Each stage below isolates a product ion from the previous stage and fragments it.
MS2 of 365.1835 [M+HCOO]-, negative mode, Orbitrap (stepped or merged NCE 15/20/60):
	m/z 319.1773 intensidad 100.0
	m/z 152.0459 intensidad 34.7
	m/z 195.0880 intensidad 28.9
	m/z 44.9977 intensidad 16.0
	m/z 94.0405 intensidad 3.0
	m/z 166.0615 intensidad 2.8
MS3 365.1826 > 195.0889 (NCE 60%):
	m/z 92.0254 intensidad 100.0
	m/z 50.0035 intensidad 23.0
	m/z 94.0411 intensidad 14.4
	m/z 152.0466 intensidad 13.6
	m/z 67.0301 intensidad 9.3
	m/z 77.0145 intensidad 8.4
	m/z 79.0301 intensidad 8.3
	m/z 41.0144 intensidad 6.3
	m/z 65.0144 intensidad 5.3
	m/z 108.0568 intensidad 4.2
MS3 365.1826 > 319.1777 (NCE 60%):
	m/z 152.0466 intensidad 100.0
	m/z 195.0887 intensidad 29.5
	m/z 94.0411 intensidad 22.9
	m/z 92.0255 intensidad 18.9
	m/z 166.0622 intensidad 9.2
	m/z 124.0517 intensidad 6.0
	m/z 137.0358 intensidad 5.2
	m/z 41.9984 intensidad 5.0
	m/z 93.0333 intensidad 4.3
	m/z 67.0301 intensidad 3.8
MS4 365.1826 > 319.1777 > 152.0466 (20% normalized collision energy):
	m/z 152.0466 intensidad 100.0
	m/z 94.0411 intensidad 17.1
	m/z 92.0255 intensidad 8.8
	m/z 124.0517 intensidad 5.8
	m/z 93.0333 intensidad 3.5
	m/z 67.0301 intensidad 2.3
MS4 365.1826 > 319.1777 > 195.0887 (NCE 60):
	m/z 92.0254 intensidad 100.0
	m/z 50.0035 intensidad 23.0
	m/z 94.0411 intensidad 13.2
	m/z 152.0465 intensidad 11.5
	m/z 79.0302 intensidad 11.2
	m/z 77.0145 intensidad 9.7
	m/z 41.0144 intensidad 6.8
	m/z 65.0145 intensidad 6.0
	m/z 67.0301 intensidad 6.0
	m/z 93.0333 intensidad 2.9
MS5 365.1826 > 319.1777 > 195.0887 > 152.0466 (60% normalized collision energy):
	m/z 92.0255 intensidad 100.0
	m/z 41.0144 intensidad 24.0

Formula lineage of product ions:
C17H25N4O5- -(C9H14O3)-> C8H11N4O2-
C17H25N4O5- -(CH2O2)-> C16H23N4O3- -(C10H17NO)-> C6H6N3O2-
C17H25N4O5- -(CH2O2)-> C16H23N4O3- -(C8H12O)-> C8H11N4O2- -(C2H5N)-> C6H6N3O2-
1. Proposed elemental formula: C16H24N4O3
2. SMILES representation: COC(=O)c1nccc(NCCNC(=O)CC2CCCCC2)n1
